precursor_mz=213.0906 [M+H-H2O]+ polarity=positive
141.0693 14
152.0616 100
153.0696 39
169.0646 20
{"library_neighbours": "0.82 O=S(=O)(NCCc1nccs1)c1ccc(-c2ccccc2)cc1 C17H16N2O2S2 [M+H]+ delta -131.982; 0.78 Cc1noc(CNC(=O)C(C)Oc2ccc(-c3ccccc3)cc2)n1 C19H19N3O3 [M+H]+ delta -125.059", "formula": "C14H14O3", "fragments": "169.0646 C12H9O+, 153.0696 C12H9+, 152.0616 C12H8+", "class": "Kavalactones", "np_class": "Shikimates and Phenylpropanoids; Styrylpyrones; Kavalactones and derivatives", "smiles": "COC1=CC(=O)OC(C=Cc2ccccc2)C1", "name": "Kawain", "instrument": "Orbitrap ID-X", "collision_energy": "NCE 60"}
